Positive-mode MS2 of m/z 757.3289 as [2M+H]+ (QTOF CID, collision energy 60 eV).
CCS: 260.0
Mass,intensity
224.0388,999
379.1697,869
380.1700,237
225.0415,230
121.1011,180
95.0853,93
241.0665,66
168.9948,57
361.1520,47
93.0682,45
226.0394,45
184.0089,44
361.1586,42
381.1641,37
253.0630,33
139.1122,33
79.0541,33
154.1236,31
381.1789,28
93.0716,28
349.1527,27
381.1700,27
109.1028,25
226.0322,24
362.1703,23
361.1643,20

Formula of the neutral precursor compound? C19H26N2O4S. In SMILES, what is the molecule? C=CCNS(=O)(=O)c1cccc(C(=O)N2CCC(C3CCCO3)CC2)c1.
